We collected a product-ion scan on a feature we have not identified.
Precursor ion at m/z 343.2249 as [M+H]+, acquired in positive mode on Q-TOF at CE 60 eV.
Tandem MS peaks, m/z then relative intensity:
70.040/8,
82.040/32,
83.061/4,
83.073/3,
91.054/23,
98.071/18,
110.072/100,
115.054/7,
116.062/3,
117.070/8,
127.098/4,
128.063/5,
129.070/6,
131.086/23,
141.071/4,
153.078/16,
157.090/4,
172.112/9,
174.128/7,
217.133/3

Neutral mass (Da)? 342.2168
Fragmentation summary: 131.086 C10H11+, 110.072 C5H8N3+, 98.071 C4H8N3+, 91.054 C7H7+, 82.040 C3H4N3+
Peak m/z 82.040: C3H4N3+
The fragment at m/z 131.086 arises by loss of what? C8H16N6O
Give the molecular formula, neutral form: C18H26N6O
How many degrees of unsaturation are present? 9
Can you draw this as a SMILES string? CCn1cnnc1CNC(=O)NCC1CN(C)CC1c1ccccc1
Identified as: rac-3-[(4-ethyl-4H-1,2,4-triazol-3-yl)methyl]-1-{[(3R,4R)-1-methyl-4-phenylpyrrolidin-3-yl]methyl}urea
